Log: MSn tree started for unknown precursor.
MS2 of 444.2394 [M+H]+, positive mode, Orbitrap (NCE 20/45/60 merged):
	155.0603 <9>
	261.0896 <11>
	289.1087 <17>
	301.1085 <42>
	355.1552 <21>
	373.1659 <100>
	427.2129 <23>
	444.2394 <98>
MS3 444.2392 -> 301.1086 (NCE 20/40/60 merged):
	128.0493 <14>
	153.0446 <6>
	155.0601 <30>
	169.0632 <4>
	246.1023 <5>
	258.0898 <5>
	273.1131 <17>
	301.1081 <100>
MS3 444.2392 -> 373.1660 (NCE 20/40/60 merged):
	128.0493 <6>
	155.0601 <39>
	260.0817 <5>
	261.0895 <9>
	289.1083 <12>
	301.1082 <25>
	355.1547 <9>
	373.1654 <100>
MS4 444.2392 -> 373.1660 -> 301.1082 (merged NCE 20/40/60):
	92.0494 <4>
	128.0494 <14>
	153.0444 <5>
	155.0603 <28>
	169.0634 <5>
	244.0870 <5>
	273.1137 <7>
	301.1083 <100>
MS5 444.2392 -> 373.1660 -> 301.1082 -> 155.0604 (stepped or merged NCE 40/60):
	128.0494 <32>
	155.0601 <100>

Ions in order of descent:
C26H30N5O2+ -(C8H17NO)-> C18H13N4O+
C26H30N5O2+ -(C4H9N)-> C22H21N4O2+ -(C4H8O)-> C18H13N4O+ -(C8H6N2O)-> C10H7N2+
What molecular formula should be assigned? C26H29N5O2. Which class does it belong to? Aminoquinolines and derivatives. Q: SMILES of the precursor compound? CC1(COc2ccc3c(c2)ncn3-c2ccc3cccc(N4CCC(N)CC4)c3n2)COC1. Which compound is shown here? Crenolanib.
